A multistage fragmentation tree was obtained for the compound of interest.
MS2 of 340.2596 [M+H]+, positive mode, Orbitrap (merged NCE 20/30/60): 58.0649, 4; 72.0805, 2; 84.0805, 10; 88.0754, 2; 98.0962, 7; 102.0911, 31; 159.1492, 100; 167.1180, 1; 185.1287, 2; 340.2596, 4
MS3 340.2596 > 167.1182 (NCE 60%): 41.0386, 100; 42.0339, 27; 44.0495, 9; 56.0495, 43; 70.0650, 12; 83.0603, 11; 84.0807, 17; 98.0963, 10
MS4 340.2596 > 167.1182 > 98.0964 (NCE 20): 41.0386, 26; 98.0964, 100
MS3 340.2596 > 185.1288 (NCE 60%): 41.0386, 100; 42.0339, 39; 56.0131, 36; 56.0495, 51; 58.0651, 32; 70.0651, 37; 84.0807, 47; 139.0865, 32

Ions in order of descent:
C18H34N3O3+ -(C9H19NO2)-> C9H15N2O+ -(C3H3NO)-> C6H12N+
C18H34N3O3+ -(C9H17NO)-> C9H17N2O2+
{"formula": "C18H33N3O3", "smiles": "C1(C)CN(C(=O)NCC2CCOC3(CCC3)C2)CC(C)N1CCO"}
